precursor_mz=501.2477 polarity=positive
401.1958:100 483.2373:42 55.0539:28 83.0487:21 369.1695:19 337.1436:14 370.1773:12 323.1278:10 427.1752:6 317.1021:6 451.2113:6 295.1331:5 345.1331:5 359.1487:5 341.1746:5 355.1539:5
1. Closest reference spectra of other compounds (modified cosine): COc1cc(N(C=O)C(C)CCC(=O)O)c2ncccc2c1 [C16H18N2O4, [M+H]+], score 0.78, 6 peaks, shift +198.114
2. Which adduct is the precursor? [M+H]+
3. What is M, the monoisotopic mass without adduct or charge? 500.2410
4. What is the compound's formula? C28H36O8
5. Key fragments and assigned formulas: 483.2373 C28H35O7+, 401.1958 C23H29O6+, 370.1773 C22H26O5+, 369.1695 C22H25O5+, 337.1436 C21H21O4+, 323.1278 C20H19O4+, 83.0487 C5H7O+, 55.0539 C4H7+
6. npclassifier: Shikimates and Phenylpropanoids / Lignans / Dibenzocyclooctadienes lignans
7. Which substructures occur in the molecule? ester; alcohol; methoxy; benzene ring
8. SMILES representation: CC=C(C)C(=O)Oc1c(OC)c(OC)cc2c1-c1c(cc(OC)c(OC)c1OC)CC(C)(O)C(C)C2
9. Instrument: Orbitrap ID-X
10. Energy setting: merged NCE 15/20/60
